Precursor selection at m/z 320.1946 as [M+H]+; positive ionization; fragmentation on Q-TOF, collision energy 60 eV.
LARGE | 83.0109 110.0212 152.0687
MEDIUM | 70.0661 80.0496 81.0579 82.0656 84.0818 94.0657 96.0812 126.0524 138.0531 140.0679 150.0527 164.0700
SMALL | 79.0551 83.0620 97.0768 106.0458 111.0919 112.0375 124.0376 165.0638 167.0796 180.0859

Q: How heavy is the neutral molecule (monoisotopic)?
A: 319.1871
Q: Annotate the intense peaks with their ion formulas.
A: 152.0687 C6H9F3N+; 110.0212 C3H3F3N+; 84.0818 C5H10N+; 83.0109 C2H2F3+; 82.0656 C5H8N+
Q: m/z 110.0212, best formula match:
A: C3H3F3N+
Q: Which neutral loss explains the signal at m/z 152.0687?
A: C9H16N2O
Q: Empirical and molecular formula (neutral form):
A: C15H24F3N3O
Q: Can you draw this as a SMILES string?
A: CC(C)(C)c1cnc(CN2CCCN(CC(F)(F)F)CC2)o1
Q: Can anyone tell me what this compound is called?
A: 1-[(5-tert-butyl-1,3-oxazol-2-yl)methyl]-4-(2,2,2-trifluoroethyl)-1,4-diazepane
